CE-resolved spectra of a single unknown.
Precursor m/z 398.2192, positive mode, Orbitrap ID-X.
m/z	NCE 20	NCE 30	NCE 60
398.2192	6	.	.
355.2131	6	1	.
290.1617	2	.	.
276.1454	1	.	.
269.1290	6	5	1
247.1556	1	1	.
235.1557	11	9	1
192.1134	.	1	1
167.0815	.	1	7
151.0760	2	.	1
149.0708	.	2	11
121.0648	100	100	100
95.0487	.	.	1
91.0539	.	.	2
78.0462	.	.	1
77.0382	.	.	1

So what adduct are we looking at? [M+H]+. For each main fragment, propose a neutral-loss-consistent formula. 235.1557 C12H19N4O+, 149.0708 C8H9N2O+, 121.0648 C8H9O+. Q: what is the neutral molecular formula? C21H27N5O3. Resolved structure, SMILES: c1cc(OC)ccc1CNC(=O)N1CCN(C(=O)c2cc3n(n2)CCCC3)CC1.
